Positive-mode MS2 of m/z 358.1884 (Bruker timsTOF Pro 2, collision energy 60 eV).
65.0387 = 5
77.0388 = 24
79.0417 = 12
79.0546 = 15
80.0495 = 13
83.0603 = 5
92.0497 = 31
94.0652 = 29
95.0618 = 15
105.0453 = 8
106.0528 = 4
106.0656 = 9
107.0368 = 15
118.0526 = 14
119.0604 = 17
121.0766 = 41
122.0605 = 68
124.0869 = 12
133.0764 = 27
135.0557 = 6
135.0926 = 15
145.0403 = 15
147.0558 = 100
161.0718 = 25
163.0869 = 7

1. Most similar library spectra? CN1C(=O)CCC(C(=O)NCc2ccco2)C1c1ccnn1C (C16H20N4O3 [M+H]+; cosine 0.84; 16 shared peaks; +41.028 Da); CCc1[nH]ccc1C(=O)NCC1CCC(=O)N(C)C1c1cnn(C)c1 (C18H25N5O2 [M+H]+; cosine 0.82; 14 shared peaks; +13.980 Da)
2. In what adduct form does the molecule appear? [M+H]+
3. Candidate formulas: C11H29ClN7O2P (+0.7 ppm), C18H23N5O3 (+2.9 ppm), C10H28ClN9OS (-4.1 ppm); 45 CHNOPSFCl formulas within 10 ppm
4. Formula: C18H23N5O3
5. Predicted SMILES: COc1cccc(CNC(=O)C2CCC(=O)N(C)C2c2ccnn2C)n1
